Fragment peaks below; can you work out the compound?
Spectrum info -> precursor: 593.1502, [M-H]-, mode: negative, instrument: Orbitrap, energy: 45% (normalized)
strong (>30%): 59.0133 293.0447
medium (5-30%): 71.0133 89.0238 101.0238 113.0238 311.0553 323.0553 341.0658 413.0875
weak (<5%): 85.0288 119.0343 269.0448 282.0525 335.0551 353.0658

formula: C27H30O15
groups: phenol, alcohol, glycoside, benzene ring
name: Meloside A
smiles: O=c1cc(-c2ccc(O)cc2)oc2cc(O)c(C3OC(CO)C(O)C(O)C3OC3OC(CO)C(O)C(O)C3O)c(O)c12
